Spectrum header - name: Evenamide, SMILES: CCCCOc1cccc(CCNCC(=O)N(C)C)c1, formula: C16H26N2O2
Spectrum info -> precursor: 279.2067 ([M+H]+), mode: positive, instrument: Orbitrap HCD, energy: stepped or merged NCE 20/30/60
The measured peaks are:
206.1543	999
121.0648	895
279.2072	343
177.1277	236
93.0697	145
105.0698	127
115.0867	107
103.0541	85
